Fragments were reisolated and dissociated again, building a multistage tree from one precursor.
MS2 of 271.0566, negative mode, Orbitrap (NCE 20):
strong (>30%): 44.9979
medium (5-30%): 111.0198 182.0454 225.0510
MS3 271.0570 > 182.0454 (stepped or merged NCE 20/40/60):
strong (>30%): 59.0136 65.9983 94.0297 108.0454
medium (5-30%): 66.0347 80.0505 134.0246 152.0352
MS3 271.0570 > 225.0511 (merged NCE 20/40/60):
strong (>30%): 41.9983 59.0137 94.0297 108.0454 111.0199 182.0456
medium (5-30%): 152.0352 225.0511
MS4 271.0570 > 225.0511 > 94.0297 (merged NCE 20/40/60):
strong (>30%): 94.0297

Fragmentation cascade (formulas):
C10H11N2O7- -(C2H3NO3)-> C8H8NO4-
C10H11N2O7- -(CH2O2)-> C9H9N2O5-
Question: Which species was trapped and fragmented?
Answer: [M+HCOO]-
Question: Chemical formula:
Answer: C9H10N2O5
Question: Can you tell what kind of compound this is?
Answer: Diazines / Pyrimidines and pyrimidine derivatives
Question: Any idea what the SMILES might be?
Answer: O=c1ccn2c(n1)OC1C(O)C(CO)OC12
